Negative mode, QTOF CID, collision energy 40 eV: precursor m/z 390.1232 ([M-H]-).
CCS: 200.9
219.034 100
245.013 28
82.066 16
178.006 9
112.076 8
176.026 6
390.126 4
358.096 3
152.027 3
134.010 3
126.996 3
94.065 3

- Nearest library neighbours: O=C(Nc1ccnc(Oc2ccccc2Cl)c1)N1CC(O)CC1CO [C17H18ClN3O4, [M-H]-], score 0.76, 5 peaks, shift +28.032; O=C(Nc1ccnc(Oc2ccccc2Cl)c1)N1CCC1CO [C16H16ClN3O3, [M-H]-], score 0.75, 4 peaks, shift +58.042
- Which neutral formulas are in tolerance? C19H22ClN3O4 (+1.5 ppm), C13H23F2NO10 (+3.8 ppm), C11H23ClFN5O7 (+8.9 ppm); 126 CHNOPSFCl formulas within 10 ppm
- Determine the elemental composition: C19H22ClN3O4
- Key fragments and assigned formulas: 358.096 C18H17ClN3O3-, 245.013 C12H6ClN2O2-, 219.034 C11H8ClN2O-, 126.996 C6H4ClO-, 112.076 C6H10NO-, 82.066 C5H8N-
- Which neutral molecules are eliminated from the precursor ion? CH4O (methanol) to 358.096
- Predicted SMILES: COCCC1COCCN1C(=O)Nc1ccnc(Oc2ccccc2Cl)c1
- Molecule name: N-[2-(2-chlorophenoxy)pyridin-4-yl]-3-(2-methoxyethyl)morpholine-4-carboxamide
